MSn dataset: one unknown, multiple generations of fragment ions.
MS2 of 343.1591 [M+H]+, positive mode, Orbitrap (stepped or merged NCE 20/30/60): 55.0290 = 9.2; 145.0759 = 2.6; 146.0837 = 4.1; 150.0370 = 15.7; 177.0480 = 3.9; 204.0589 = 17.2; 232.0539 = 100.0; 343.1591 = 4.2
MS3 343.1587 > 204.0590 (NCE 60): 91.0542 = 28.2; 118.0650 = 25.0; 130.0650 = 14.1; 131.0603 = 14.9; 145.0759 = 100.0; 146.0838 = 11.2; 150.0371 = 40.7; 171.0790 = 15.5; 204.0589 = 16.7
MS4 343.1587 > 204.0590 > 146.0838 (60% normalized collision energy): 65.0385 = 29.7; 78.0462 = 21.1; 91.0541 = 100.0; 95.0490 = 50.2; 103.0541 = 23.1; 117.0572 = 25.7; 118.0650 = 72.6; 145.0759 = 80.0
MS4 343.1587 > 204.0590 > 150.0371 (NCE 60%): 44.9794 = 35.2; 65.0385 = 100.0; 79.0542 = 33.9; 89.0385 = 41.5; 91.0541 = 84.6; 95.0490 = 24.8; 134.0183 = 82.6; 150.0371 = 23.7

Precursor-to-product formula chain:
C18H23N4OS+ -(C8H13NO)-> C10H10N3S+ -(C2H2N2)-> C8H8NS+
Question: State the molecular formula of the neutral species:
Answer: C18H22N4OS
Question: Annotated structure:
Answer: Cc1ccc(-n2cnnc2SCC(=O)N2CCC(C3CC3)C2)cc1
